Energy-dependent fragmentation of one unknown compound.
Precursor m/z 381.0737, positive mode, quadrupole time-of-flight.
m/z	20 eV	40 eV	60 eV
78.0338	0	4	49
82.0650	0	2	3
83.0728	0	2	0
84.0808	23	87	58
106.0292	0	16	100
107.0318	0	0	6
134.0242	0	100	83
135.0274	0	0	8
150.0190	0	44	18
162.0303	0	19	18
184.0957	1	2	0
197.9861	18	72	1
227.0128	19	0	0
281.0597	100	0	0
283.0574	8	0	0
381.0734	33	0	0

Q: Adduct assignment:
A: [M+H]+
Q: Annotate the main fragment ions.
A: 197.9861 C7H4NO4S+, 106.0292 C6H4NO+, 84.0808 C5H10N+, 78.0338 C5H4N+
Q: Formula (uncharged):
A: C14H15F3N2O5S
Q: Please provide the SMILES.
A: O=c1[nH]c2ccc(S(=O)(=O)N3CCCC(OCC(F)(F)F)C3)cc2o1
Q: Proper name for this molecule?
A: 6-{[3-(2,2,2-trifluoroethoxy)piperidin-1-yl]sulfonyl}-2,3-dihydro-1,3-benzoxazol-2-one
